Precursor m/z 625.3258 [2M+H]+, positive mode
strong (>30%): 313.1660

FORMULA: C17H20N4O2
PRECURSOR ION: C34H41N8O4+
FRAGMENTS: 313.1660 C17H21N4O2+
INSTRUMENT: Bruker timsTOF Pro 2
COLLISION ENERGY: 20 eV
CCS: 291.6
